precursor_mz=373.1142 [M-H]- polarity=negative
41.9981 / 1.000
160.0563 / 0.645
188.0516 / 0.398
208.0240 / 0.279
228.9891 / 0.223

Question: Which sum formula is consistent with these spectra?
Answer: C18H19FN4O2S
Question: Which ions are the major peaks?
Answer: 208.0240 C10H7FNOS-, 41.9981 CNO-
Question: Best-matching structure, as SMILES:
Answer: CCc1nn(C)cc1NC(=O)Cn1c(-c2ccc(F)cc2)c(C)sc1=O
Question: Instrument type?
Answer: Orbitrap ID-X
Question: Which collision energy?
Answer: 60% (normalized)
